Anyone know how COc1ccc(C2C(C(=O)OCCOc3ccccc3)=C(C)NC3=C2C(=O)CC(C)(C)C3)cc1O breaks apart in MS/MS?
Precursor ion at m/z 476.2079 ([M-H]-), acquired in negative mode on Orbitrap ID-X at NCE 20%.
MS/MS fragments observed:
- Dominant (30-100%): 93.0339 [C6H5O-], 476.2075 [C28H30NO6-]
- Intermediate (5-30%): 338.1398 [C20H20NO4-], 382.1652 [C22H24NO5-]
- Minor (0-5%): 337.1315 [C20H19NO4-]
